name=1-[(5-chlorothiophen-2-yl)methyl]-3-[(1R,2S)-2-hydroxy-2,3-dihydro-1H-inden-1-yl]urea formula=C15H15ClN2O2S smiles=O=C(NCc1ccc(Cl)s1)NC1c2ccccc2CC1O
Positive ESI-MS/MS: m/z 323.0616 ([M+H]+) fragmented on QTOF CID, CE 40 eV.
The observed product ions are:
strong (>30%): 133.065 [C9H9O+] 130.972 [C5H4ClS+] 105.070 [C8H9+]
medium (5-30%): 115.054 [C9H7+]
weak (<5%): 91.055 [C7H7+] 79.055 [C6H7+] 77.039 [C6H5+]
CCS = 167.2
